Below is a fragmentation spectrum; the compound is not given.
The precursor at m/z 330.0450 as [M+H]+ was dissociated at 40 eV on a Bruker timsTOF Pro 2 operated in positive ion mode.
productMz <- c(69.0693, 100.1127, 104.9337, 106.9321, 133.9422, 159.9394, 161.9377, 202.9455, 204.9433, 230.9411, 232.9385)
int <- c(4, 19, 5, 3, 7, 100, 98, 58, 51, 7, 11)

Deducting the [M+H]+ adduct from the precursor gives 330.0450 - 1.0073 = 329.0377 Da.
Allowing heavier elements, C12H16BrN3O3 fits at +0.7 ppm (RDBE 6).
Peak-by-peak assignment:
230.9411 C6H4BrN2O3+, loss of C6H13N
202.9455 C5H4BrN2O2+, loss of C7H13NO
100.1127 C6H14N+, loss of C6H3BrN2O3
69.0693 C5H9+, loss of C7H8BrN3O3
So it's CN(C(=O)Cn1cc(Br)c(=O)[nH]c1=O)C1CCCC1, which fits C12H16BrN3O3.
